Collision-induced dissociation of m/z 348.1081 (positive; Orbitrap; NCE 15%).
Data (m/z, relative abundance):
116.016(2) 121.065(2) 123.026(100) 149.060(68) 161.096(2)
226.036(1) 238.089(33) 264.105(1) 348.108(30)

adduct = [M+H]+
formula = C18H21NO2S2
smiles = CCOc1ccccc1C(=O)N1CCSC(c2cccs2)CC1
